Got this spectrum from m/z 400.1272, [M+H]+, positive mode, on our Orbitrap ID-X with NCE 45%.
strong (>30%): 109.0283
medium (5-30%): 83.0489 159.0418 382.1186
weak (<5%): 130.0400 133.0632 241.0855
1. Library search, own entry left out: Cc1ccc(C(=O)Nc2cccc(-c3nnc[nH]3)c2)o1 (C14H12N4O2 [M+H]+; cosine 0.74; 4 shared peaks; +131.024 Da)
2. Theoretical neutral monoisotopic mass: 399.1195
3. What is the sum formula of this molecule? C21H16F3N3O2
4. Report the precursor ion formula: C21H17F3N3O2+
5. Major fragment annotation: 159.0418 C8H6F3+, 130.0400 C7H4N3+, 109.0283 C6H5O2+, 83.0489 C5H7O+
6. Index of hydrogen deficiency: 14
7. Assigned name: NP-G2-044
8. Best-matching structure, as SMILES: Cc1occc1C(=O)Nc1nn(Cc2ccc(C(F)(F)F)cc2)c2ccccc12
